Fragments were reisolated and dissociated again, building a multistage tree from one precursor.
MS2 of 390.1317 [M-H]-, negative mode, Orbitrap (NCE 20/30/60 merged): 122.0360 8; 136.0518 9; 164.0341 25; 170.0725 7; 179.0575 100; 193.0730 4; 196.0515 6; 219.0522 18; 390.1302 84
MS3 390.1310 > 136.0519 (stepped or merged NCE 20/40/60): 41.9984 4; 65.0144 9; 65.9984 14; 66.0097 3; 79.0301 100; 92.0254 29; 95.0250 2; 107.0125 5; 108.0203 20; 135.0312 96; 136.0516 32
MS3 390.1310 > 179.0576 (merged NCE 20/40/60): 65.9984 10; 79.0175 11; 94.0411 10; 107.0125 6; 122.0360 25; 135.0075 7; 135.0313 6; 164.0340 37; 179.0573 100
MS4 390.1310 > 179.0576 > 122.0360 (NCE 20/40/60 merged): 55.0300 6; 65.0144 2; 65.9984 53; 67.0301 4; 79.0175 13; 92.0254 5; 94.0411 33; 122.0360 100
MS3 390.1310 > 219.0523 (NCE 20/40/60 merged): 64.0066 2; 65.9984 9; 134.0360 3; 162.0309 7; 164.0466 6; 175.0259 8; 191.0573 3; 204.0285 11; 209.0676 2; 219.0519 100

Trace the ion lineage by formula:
C19H16N7O3- -(C13H10N4O2)-> C6H6N3O-
C19H16N7O3- -(C12H9N3O)-> C7H7N4O2- -(C2H3NO)-> C5H4N3O-
C19H16N7O3- -(C10H9N3)-> C9H7N4O3-
1. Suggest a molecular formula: C19H17N7O3
2. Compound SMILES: Cn1c(=O)c2c(ncn2CC(=O)Nc2ccc(-c3ccccc3)nn2)n(C)c1=O
